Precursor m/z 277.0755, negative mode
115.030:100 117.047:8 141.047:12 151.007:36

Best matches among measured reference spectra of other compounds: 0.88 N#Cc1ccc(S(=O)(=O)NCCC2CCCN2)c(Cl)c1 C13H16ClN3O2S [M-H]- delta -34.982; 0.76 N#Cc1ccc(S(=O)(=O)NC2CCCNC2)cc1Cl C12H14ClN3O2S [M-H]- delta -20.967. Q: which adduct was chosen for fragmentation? [M-H]-. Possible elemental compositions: C14H15ClN2O2 (+2.1 ppm), C6H13F3N4O5 (-3.7 ppm), C9H15ClF4N2O (+6.7 ppm), C7H11F5N4O2 (+9.2 ppm); 38 CHNOPSFCl formulas within 10 ppm. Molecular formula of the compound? C14H15ClN2O2. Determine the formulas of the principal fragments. 151.007 C7H4ClN2-; 115.030 C7H3N2-. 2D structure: CC1(C(=O)O)CCN(c2c(Cl)cccc2C#N)CC1. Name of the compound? 1-(2-chloro-6-cyanophenyl)-4-methylpiperidine-4-carboxylic acid. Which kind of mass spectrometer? Bruker timsTOF Pro 2. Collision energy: 60 eV. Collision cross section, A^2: 166.2.
